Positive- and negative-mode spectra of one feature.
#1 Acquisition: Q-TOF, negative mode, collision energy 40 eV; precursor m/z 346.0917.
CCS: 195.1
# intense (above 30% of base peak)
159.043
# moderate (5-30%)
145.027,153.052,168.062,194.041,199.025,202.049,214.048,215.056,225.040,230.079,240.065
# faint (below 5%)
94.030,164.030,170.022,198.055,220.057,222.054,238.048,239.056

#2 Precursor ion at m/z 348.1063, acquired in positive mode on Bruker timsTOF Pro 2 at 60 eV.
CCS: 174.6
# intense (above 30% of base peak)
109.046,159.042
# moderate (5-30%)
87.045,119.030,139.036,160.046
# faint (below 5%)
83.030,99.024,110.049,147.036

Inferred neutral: 347.0990 from 346.0917 as [M-H]-; 347.0990 from 348.1063 as [M+H]+
{"formula": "C15H16F3NO5", "fragments": "from the [M+H]+ precursor, 159.042 C8H6F3+, 139.036 C8H5F2+, 119.030 C8H4F+, 87.045 C4H7O2+", "smiles": "O=C(O)CN(Cc1ccc(C(F)(F)F)cc1)C(=O)C1COCCO1", "name": "2-[1-(1,4-dioxan-2-yl)-N-{[4-(trifluoromethyl)phenyl]methyl}formamido]acetic acid"}
